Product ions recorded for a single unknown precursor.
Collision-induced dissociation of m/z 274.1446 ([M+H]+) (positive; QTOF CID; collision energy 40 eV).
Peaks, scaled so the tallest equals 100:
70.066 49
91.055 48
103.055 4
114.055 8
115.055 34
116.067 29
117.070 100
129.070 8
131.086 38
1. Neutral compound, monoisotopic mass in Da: 273.1365
2. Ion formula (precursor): C16H20NO3+
3. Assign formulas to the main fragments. 131.086 C10H11+, 117.070 C9H9+, 115.055 C9H7+, 91.055 C7H7+, 70.066 C4H8N+
4. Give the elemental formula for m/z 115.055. C9H7+
5. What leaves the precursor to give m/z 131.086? C6H9NO3
6. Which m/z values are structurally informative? 91.055 = benzyl/tropylium; 70.066 = pyrrolinium (proline/pyrrolidine immonium)
7. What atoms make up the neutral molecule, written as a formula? C16H19NO3
8. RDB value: 8
9. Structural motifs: carboxylic acid, amide, benzene ring, pyrrolidine
10. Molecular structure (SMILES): C=CC(CC(=O)N1CCCC1C(=O)O)c1ccccc1
